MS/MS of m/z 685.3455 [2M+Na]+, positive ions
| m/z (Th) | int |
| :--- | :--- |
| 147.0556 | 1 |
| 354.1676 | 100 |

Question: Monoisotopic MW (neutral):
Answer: 331.1784
Question: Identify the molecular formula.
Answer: C19H25NO4
Question: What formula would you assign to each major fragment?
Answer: 354.1676 C19H25NNaO4+
Question: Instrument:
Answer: Bruker timsTOF Pro 2
Question: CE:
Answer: 20/40/60 eV combined
Question: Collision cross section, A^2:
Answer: 258.5
